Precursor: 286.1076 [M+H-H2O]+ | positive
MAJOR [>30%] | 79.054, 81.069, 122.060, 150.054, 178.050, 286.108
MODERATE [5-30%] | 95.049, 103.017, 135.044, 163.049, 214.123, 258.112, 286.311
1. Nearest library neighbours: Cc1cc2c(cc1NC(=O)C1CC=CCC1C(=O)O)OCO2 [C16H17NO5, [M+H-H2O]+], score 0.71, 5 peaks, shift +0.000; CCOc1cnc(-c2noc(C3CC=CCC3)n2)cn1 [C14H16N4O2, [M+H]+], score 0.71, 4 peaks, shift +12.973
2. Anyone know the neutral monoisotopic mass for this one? 303.1107
3. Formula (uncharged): C16H17NO5
4. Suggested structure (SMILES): COC(=O)c1ccc(NC(=O)C2CC=CCC2C(=O)O)cc1
5. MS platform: Orbitrap ID-X
6. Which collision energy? stepped or merged NCE 20/30/60
